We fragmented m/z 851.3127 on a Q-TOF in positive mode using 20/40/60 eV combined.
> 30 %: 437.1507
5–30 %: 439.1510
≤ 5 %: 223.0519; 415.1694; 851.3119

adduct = [2M+Na]+
formula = C22H26N2O4S
rdbe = 11
groups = amide; sulfonamide; benzene ring
smiles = CC(NC(=O)C1CC12CC(C)(C)Oc1ccccc12)c1cccc(S(N)(=O)=O)c1
